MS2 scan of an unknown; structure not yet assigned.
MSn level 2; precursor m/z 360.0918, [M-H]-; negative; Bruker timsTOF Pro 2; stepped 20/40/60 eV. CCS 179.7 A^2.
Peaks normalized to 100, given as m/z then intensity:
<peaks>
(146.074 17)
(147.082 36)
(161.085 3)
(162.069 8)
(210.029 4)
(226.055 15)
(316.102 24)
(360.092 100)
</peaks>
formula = C18H19NO5S
smiles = O=C(O)c1ccc(CNS(=O)(=O)c2ccc3c(c2)CC(C)(C)O3)cc1
